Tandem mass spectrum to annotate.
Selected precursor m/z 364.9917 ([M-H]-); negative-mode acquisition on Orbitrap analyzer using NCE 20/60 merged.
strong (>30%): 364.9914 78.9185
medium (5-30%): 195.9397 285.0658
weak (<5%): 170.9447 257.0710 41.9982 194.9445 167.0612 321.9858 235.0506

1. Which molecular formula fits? C18H11BrN2O2
2. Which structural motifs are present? phenol; nitrile; benzene ring; pyridine; aryl bromide
3. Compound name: TCS PIM-1 1
4. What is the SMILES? N#Cc1c(-c2ccccc2)cc(-c2cc(Br)ccc2O)[nH]c1=O
